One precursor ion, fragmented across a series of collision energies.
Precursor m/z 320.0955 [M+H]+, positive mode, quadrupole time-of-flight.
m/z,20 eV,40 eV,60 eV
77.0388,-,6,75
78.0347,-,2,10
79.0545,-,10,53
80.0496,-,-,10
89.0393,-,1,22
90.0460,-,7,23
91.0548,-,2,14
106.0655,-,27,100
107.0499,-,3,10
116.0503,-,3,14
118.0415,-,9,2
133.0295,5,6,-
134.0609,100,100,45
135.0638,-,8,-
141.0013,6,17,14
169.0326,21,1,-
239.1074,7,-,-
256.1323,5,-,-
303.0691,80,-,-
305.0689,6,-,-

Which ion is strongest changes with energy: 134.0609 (C8H8NO+) at the low end, 106.0655 (C7H8N+) at the high end.
fragments: 303.0691 C16H15O4S+; 169.0326 C8H9O2S+; 141.0013 C6H5O2S+; 134.0609 C8H8NO+; 116.0503 C8H6N+; 107.0499 C7H7O+; 106.0655 C7H8N+; 91.0548 C7H7+
formula: C16H17NO4S
smiles: CCOc1ccc(S(=O)(=O)Cc2cccc(C(N)=O)c2)cc1
